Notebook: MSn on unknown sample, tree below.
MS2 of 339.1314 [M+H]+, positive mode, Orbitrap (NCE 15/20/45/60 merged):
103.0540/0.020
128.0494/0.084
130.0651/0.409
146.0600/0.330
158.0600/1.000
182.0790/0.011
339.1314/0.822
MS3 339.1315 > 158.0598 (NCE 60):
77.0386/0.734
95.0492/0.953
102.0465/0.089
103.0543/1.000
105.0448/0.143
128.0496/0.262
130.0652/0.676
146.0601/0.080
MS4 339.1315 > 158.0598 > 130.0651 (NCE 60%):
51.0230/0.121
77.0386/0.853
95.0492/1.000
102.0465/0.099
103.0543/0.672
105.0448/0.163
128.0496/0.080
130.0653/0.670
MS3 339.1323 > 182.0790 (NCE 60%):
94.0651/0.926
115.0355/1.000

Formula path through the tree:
C17H18F3N2O2+ -(C7H10F3NO)-> C10H8NO+ -(CO)-> C9H8N+
C17H18F3N2O2+ -(C10H7NO)-> C7H11F3NO+
Formula	C17H17F3N2O2
Name	1-(quinoline-3-carbonyl)-4-(trifluoromethyl)azepan-4-ol
Smiles	O=C(c1cnc2ccccc2c1)N1CCCC(O)(C(F)(F)F)CC1
